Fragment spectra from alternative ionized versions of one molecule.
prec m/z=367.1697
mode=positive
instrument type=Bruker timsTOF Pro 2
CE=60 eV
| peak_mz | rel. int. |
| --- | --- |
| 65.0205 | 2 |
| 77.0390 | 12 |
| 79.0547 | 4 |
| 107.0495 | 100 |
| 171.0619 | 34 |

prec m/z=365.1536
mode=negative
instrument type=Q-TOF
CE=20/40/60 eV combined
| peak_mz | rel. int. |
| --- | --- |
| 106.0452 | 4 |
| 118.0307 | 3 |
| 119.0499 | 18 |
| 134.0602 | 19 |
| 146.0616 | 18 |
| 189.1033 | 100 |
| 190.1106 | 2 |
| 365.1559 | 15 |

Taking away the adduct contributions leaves 366.1624 from 367.1697 as [M+H]+, 366.1609 from 365.1536 as [M-H]-.
{"formula": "C16H20F2N6O2", "fragments": "from the [M-H]- precursor, 189.1033 C11H13N2O-; 146.0616 C9H8NO-; 134.0602 C8H8NO-; 119.0499 C8H7O-", "smiles": "O=C(Cn1cnnn1)N1CCN(Cc2ccc(OCC(F)F)cc2)CC1"}
